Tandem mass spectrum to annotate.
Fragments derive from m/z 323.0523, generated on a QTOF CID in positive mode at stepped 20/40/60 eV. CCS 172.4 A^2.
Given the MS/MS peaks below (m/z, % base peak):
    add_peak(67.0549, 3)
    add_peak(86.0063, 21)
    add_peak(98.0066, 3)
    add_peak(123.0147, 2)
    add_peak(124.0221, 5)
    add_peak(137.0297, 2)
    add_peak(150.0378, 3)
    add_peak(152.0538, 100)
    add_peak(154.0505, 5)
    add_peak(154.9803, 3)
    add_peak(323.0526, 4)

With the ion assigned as [M+H]+, the free molecule has mass 323.0523 - 1.0073 = 322.0450.
Formula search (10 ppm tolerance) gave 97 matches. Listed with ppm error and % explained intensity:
C12H8F2N6OS +0.6 ppm, 100%
C14H14N2O3S2 +1.4 ppm, 100%
C11H10ClF3N4O2 +1.8 ppm, 100%
Tied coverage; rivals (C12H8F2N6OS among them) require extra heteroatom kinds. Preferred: C14H14N2O3S2, +1.4 ppm, RDBE 9.
Breaking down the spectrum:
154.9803 C6H3O3S+, loss of C8H12N2S
152.0538 C8H10NS+, loss of C6H5NO3S
124.0221 C6H6NS+, loss of C8H9NO3S
98.0066 C4H4NS+, loss of C10H11NO3S
86.0063 C3H4NS+, loss of C11H11NO3S
Verdict: 5-{[1-(1,3-thiazol-2-yl)cyclopentyl]carbamoyl}thiophene-2-carboxylic acid, formula C14H14N2O3S2, SMILES O=C(O)c1ccc(C(=O)NC2(c3nccs3)CCCC2)s1.
